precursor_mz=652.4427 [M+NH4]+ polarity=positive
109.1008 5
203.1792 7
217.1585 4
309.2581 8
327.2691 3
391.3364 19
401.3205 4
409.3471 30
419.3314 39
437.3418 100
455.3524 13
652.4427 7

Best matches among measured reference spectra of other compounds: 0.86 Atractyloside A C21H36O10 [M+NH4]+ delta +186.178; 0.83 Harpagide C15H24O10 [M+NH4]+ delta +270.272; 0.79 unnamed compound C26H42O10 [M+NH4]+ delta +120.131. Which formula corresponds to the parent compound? C36H58O9. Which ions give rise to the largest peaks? 455.3524 C30H47O3+; 437.3418 C30H45O2+; 419.3314 C30H43O+; 409.3471 C29H45O+; 391.3364 C29H43+. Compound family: Lipids and lipid-like molecules > Steroids and steroid derivatives > Cucurbitacins. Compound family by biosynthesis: Terpenoids > Triterpenoids > Cucurbitane triterpenoids. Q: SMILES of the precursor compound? CC(CC=CC(C)(C)O)C1CCC2(C)C3C(OC4OC(CO)C(O)C(O)C4O)C=C4C(CCC(O)C4(C)C)C3(C=O)CCC12C. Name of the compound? Momordicoside L. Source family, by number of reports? Cucurbitaceae. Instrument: Orbitrap ID-X. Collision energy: NCE 15%.
